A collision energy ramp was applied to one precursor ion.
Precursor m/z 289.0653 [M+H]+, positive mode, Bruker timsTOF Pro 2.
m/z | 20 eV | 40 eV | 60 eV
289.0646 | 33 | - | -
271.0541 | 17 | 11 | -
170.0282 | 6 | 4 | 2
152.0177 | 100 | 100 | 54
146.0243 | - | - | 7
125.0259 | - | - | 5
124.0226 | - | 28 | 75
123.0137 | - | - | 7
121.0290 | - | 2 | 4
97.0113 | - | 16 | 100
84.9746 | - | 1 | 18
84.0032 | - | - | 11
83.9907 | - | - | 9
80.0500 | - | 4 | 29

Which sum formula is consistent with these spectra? C14H12N2O3S
Propose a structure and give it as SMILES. O=C(Nc1ccc2c(c1)OCO2)c1csc(C2CC2)n1
